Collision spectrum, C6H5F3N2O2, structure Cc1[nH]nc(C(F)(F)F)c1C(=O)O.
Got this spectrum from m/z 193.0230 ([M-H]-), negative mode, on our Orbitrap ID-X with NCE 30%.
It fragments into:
97.009 0.66
109.009 0.11
125.004 1.00
149.021 0.09
149.033 0.15
153.010 0.41
173.017 0.20
